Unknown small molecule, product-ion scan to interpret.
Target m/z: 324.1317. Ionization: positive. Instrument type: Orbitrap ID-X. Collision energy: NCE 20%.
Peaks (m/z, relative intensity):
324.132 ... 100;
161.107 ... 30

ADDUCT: [M+H]+
FORMULA: C16H16F3N3O
GROUPS: pyridine; pyrrolidine; trifluoromethyl
SMILES: Cc1cc(N2CCC(Oc3ccc(C(F)(F)F)cn3)C2)ccn1
